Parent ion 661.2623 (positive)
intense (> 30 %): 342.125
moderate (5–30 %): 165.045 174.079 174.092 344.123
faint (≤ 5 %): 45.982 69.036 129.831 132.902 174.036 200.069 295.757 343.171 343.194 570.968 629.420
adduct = [2M+Na]+
neutral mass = 319.1354
formula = C16H21N3O2S
smiles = Cc1nc(C(C)NC(=O)NCCOc2ccccc2C)cs1
instrument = Bruker timsTOF Pro 2
collision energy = 60 eV
ccs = 246.2
